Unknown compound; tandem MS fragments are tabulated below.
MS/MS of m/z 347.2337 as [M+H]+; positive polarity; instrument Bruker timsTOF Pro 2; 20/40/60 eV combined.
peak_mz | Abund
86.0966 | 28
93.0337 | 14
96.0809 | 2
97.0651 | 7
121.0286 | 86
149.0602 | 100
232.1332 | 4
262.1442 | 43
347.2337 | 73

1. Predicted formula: C20H30N2O3
2. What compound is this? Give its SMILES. CCOc1ccc(C(=O)NCC2(N3CCCCC3)CCOCC2)cc1
3. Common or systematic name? 4-ethoxy-N-{[4-(piperidin-1-yl)oxan-4-yl]methyl}benzamide
